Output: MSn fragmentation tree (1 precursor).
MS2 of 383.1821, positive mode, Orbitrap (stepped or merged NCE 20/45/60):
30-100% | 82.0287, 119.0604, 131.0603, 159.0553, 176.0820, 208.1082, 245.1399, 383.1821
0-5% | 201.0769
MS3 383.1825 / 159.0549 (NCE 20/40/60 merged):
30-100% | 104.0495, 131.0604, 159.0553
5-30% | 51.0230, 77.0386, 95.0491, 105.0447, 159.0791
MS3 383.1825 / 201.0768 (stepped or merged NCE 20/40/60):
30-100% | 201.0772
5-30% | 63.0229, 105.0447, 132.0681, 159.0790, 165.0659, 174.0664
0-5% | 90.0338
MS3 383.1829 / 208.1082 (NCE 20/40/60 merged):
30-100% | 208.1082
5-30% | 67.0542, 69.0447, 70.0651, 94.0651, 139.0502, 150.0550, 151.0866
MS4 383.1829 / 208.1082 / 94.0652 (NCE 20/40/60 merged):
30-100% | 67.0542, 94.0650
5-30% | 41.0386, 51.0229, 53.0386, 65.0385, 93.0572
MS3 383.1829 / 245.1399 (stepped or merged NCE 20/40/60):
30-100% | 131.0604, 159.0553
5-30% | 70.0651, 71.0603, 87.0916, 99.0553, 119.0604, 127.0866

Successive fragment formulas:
C19H23N6O3+, minus C10H16N4O2 gives C9H7N2O+
C19H23N6O3+, minus C9H14N2O2 gives C10H9N4O+
C19H23N6O3+, minus C9H9N3O gives C10H14N3O2+, minus C4H6N2O2 gives C6H8N+
C19H23N6O3+, minus C6H6N2O2 gives C13H17N4O+
ADDUCT: [M+H]+
FORMULA: C19H22N6O3
SMILES: Cn1c(N2CCC(NC(=O)Cn3cnc4ccccc43)C2)cc(=O)n(C)c1=O
